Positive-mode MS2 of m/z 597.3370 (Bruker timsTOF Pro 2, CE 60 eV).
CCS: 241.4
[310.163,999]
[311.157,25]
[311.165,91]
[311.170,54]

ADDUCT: [2M+Na]+
FORMULA: C15H21N5O
FRAGMENTS: 310.163 C15H21N5NaO+
